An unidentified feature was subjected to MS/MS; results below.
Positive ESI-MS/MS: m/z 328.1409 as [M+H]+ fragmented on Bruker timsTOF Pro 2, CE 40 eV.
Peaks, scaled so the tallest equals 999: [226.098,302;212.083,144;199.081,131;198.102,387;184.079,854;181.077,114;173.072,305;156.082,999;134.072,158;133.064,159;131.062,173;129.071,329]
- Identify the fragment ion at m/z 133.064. C9H9O+
- Precursor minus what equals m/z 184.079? C4H8N4O2
- Best-fit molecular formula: C16H17N5O3
- Anyone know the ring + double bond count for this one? 11
- Substructures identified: ester; lactam; benzene ring
- Annotated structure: CCOC(=O)CCC12CCC(=O)N1c1ccccc1-c1nnnn12
